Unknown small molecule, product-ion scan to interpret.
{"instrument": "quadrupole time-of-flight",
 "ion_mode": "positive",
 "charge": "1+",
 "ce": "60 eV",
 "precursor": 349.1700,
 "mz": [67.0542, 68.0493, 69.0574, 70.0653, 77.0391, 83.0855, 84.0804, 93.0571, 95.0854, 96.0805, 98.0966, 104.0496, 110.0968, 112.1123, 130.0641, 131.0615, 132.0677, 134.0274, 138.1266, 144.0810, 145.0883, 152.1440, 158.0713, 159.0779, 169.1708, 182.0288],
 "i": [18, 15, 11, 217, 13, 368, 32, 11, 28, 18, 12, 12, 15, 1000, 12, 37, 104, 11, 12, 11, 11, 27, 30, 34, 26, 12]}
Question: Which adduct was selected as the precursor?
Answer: [M+H]+
Question: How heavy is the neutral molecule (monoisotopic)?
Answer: 348.1620
Question: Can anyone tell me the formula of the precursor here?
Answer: C17H25N4O2S+
Question: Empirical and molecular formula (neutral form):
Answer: C17H24N4O2S
Question: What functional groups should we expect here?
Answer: secondary amine; aniline nitrogen; benzene ring; pyrazole
Question: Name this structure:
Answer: N-[1-(2-methanesulfonylphenyl)-1H-pyrazol-4-yl]-5-methylazepan-4-amine
Question: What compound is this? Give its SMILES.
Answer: N(c1cnn(-c2ccccc2S(C)(=O)=O)c1)C1CCNCCC1C
